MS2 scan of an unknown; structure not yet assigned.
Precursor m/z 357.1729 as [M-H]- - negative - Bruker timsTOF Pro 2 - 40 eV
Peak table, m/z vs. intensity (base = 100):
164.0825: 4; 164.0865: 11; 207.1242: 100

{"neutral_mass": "358.1805", "precursor_ion": "C19H22FN4O2-", "fragments": "207.1242 C10H15N4O-, 164.0865 C10H11FN-, 164.0825 C8H10N3O-", "formula": "C19H23FN4O2", "rdbe": "10", "groups": "amide; benzene ring; pyrrolidine; pyrimidine; aryl fluoride", "smiles": "Cc1ccc(F)c(CC(=O)N2CCC(c3cc(O)nc(N(C)C)n3)C2)c1"}
